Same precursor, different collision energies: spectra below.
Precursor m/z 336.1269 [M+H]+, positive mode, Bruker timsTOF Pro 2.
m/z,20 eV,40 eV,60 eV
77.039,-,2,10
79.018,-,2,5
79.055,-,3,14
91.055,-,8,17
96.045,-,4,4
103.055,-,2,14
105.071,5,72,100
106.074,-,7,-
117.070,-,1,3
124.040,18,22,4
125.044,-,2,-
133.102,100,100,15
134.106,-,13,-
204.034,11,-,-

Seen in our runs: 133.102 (C10H13+) tops the low-energy scan, 105.071 (C8H9+) tops the high-energy scan.
{"formula": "C17H21NO4S", "smiles": "CCc1ccc(C(C)NC(=O)c2ccc(CS(C)(=O)=O)o2)cc1"}
